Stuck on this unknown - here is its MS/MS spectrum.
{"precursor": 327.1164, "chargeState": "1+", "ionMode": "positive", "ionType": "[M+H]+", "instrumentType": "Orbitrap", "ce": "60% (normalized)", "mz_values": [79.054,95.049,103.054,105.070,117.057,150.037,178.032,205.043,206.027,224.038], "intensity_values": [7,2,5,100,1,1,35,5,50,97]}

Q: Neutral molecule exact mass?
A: 326.1089
Q: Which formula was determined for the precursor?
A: C18H19N2O2S+
Q: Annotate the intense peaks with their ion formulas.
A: 206.027 C10H8NO2S+, 205.043 C10H9N2OS+, 178.032 C9H8NOS+, 105.070 C8H9+, 79.054 C6H7+
Q: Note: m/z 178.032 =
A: C9H8NOS+
Q: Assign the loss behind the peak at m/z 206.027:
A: C8H11N
Q: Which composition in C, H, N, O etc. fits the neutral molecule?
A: C18H18N2O2S
Q: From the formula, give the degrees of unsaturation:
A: 11
Q: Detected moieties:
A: amide, benzene ring, pyridine, thiophene
Q: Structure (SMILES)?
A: Cc1sc2ccn(C)c(=O)c2c1C(=O)NC(C)c1ccccc1
Q: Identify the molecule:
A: 2,5-DIMETHYL-4-OXO-N-(1-PHENYLETHYL)-4H,5H-THIENO[3,2-C]PYRIDINE-3-CARBOXAMIDE
